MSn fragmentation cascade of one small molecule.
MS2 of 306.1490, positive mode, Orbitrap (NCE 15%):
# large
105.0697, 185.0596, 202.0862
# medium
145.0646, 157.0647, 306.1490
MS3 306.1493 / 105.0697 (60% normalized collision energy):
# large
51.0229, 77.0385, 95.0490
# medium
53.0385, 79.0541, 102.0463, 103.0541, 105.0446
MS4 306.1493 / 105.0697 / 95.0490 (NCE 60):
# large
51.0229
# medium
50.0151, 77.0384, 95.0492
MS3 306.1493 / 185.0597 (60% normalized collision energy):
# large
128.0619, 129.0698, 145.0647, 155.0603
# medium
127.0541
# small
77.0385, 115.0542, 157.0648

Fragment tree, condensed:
C20H20NO2+, minus C12H11NO2 gives C8H9+
C20H20NO2+, minus C8H11N gives C12H9O2+
Give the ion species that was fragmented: [M+H]+. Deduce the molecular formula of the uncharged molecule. C20H19NO2. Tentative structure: CC(NC(=O)COc1cccc2ccccc12)c1ccccc1.
